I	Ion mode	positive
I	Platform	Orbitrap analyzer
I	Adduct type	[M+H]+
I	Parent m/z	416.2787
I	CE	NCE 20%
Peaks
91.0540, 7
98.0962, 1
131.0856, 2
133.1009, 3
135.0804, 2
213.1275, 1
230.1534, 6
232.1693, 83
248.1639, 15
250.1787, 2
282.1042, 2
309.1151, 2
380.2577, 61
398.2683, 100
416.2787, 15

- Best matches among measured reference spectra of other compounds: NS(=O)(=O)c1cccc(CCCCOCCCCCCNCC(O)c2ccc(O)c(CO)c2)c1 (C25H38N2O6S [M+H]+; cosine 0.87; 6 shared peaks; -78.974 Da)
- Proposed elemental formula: C25H37NO4
- Detected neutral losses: H2O (water) to 398.2683; H4O2 (two waters) to 380.2577
- Structure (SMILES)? OCc1cc(C(O)CNCCCCCCOCCCCc2ccccc2)ccc1O
- State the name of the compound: salmeterol
